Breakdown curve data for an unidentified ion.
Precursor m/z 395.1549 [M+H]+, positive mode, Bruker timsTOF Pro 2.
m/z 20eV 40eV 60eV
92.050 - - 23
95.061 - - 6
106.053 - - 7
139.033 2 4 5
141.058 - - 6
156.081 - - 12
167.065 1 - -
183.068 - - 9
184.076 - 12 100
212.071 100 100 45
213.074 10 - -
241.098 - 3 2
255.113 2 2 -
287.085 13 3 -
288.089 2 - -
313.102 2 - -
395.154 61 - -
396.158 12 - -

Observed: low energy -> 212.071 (C13H10NO2+) base peak; high energy -> 184.076 (C12H10NO+) base peak.
Q: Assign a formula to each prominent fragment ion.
287.085 C15H15N2O2S+, 212.071 C13H10NO2+, 184.076 C12H10NO+, 156.081 C11H10N+, 92.050 C6H6N+
What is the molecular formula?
C21H22N4O2S
Which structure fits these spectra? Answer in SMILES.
Cc1ccc(Oc2ccc(C(=O)N3CCSCC3c3cnn(C)c3)cc2)nc1
